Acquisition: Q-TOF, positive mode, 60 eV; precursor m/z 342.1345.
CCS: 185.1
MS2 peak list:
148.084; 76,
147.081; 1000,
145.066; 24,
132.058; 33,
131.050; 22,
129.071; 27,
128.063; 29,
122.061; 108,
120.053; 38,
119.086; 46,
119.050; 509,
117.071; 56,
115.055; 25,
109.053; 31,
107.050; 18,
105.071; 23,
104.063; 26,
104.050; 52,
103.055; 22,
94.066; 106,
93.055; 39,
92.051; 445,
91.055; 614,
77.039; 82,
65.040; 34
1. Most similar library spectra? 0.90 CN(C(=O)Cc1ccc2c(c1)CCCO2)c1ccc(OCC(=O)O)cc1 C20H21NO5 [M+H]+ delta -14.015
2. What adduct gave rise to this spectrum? [M+H]+
3. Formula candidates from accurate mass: C19H19NO5 (+2.6 ppm), C9H17F2N7O5 (+3.8 ppm), C14H20ClN5O3 (+5.1 ppm), C9H21Cl2N9O (+7.7 ppm); 58 CHNOPSFCl formulas within 10 ppm
4. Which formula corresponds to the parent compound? C19H19NO5
5. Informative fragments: 91.055 = benzyl/tropylium, 77.039 = phenyl
6. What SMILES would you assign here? c12cc(CC(=O)Nc3cccc(OCC(=O)O)c3)ccc1OCCC2
